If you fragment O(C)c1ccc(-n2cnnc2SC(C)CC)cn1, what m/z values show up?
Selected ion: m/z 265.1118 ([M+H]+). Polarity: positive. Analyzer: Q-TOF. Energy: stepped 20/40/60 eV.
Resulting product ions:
[
* [209.050, 100%] "C8H9N4OS+"
* [150.067, 11%]
* [108.045, 7%] "C6H6NO+"
* [124.064, 6%]
* [81.058, 4%] "C5H7N+"
* [135.044, 4%]
* [107.048, 3%]
* [80.050, 3%] "C5H6N+"
* [95.061, 3%]
* [93.022, 3%]
]
CCS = 160.6
